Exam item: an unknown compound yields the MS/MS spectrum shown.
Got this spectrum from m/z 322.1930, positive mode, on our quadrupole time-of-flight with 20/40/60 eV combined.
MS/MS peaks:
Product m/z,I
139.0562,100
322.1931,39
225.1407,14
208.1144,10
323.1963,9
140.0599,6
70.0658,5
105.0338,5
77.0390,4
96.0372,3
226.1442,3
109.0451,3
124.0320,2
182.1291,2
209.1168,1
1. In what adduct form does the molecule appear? [M+H]+
2. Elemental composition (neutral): C17H24FN3O2
3. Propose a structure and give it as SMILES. N1CCCC1C(=O)N1CCN(Cc2ccc(OC)c(F)c2)CC1
4. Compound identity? 1-[(3-fluoro-4-methoxyphenyl)methyl]-4-[(2S)-pyrrolidine-2-carbonyl]piperazine
